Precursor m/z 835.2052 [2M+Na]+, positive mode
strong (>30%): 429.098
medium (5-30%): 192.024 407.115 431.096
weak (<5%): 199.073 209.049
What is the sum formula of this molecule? C19H17F3N4OS
Write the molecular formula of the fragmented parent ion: C38H34F6N8NaO2S2+
Please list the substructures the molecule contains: amide, benzene ring, pyrazole, thiazole, trifluoromethyl
Canonical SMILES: Cn1cc(-c2nc(C(=O)NCC3(c4cccc(C(F)(F)F)c4)CC3)cs2)cn1
Which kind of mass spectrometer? Bruker timsTOF Pro 2
Energy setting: stepped 20/40/60 eV
CCS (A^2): 276.0
